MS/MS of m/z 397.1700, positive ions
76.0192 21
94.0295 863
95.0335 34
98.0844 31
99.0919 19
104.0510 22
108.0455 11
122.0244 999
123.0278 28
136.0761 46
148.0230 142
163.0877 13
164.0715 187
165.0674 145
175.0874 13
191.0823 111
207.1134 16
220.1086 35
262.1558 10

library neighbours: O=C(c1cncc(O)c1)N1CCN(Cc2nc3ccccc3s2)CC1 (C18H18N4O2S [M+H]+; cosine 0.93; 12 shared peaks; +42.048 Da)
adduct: [M+H]+
formula: C21H24N4O2S
precursor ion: C21H25N4O2S+
fragments: 165.0674 C8H9N2O2+; 164.0715 C9H10NO2+; 148.0230 C8H6NS+; 122.0244 C6H4NO2+; 94.0295 C5H4NO+
smiles: CC(C)Oc1cncc(C(=O)N2CCN(Cc3nc4ccccc4s3)CC2)c1
instrument: Bruker timsTOF Pro 2
collision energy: 60 eV
ccs: 204.2
